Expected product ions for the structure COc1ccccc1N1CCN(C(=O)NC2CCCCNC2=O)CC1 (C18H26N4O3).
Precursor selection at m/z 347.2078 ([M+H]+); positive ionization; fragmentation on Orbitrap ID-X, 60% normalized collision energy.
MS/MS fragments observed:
MZ                    relative abundance    assignment
69.070                198                   C5H9+
84.081                313                   C5H10N+
118.065               243                   C8H8N+
120.044               239                   C7H6NO+
121.052               242                   C7H7NO+
150.091               999                   C9H12NO+
155.082               323                   C7H11N2O2+
193.134               507                   C11H17N2O+
